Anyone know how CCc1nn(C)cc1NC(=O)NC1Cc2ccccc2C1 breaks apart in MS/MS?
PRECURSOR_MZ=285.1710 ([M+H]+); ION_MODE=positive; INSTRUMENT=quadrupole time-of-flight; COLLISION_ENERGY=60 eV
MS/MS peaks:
above 30% of base peak | 69.0447, 81.0448, 91.0540, 95.0606, 115.0543, 117.0697, 124.0510, 152.0820
5-30% | 80.0495, 82.0528, 82.0647, 83.0603, 96.0557, 97.0399, 109.0760, 122.0349, 135.0552, 136.0510, 137.0586
